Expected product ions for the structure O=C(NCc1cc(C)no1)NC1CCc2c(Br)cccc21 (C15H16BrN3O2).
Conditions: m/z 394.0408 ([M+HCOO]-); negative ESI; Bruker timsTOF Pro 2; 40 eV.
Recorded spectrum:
78.9202,1000 = Br-;94.0318,63 = C5H4NO-;96.0073,174;109.0418,71 = C5H5N2O-;111.0568,221 = C5H7N2O-;130.0682,93 = C9H8N-;137.0345,86;192.9673,231 = C9H6Br-;207.9760,624;209.9936,159 = C9H9BrN-;235.9706,347;264.9908,129;264.9959,58;307.0050,63;348.0376,101 = C15H15BrN3O2-
